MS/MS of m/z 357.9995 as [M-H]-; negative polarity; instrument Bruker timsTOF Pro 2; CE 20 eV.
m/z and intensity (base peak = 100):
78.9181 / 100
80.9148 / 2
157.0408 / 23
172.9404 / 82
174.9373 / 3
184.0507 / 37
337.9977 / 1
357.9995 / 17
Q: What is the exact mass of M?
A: 359.0070
Q: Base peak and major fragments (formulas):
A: 184.0507 C10H6N3O-, 172.9404 C6H3BrF-, 78.9181 Br-
Q: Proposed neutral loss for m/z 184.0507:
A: C6H4BrF
Q: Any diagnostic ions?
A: 78.9181 = bromide
Q: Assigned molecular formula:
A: C16H11BrFN3O
Q: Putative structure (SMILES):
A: O=C(Nc1cnn(-c2ccccc2)c1)c1c(F)cccc1Br
